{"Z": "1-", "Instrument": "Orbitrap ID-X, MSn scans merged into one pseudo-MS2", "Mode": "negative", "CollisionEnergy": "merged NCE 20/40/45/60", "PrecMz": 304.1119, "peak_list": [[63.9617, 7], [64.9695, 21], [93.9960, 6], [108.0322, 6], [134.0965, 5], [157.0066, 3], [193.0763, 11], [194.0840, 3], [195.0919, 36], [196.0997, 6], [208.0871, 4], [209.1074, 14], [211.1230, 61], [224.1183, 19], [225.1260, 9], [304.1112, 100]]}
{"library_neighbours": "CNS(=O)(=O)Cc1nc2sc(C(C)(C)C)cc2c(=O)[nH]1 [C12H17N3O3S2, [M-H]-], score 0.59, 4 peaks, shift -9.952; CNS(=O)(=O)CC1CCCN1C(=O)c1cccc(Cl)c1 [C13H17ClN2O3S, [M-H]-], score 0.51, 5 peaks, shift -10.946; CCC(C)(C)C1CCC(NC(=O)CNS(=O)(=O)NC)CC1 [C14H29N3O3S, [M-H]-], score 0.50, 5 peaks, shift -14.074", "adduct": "[M-H]-", "neutral_mass": "305.1198", "formula": "C15H19N3O2S", "fragments": "211.1230 C14H15N2-; 195.0919 C13H11N2-; 64.9695 HO2S-", "rdbe": "8", "class": "Pyridinesulfonamides", "smiles": "CNS(=O)(=O)c1cccnc1Nc1cccc(C(C)C)c1"}
